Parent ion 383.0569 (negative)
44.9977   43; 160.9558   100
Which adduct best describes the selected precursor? [M+HCOO]-. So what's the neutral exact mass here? 338.0589. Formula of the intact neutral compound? C16H16Cl2N2O2. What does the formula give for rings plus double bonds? 9. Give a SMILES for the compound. C(CCOc1ccc(Cl)cc1Cl)C(=O)NCc1ccncc1. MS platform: Orbitrap ID-X. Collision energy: NCE 20%.
